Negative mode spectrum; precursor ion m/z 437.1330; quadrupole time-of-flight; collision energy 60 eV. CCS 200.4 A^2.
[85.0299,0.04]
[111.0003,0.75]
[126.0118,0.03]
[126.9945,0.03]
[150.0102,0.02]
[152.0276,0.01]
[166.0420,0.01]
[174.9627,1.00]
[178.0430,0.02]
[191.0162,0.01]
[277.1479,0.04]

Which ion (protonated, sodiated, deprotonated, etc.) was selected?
[M-H]-
Based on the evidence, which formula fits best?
C21H27ClN2O4S
Annotate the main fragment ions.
174.9627 C6H4ClO2S-, 111.0003 C6H4Cl-
Enter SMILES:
O=C1C(NC(=O)C2(S(=O)(=O)c3ccc(Cl)cc3)CC2)CCCN1C1CCCCC1
